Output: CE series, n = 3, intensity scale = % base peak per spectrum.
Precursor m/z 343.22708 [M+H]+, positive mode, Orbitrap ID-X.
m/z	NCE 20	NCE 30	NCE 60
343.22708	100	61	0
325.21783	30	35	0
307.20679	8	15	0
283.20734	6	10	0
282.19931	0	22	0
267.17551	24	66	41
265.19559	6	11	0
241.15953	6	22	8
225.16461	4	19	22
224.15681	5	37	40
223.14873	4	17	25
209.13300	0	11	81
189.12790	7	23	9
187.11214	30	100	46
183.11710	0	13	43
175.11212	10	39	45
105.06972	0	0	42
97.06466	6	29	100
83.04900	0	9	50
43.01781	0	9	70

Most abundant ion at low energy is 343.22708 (C22H31O3+); at high energy it is 97.06466 (C6H9O+).
Fragments	325.21783 C22H29O2+; 307.20679 C22H27O+; 282.19931 C20H26O+; 267.17551 C19H23O+; 265.19559 C20H25+; 241.15953 C17H21O+; 225.16461 C17H21+; 224.15681 C17H20+
Formula	C22H30O3
Class	Steroids and steroid derivatives / Pregnane steroids
Smiles	C1=C2C(C)=CC3C(CCC4(C)C3CCC4(O)C(C)=O)C2(C)CCC1=O
Name	megestrol
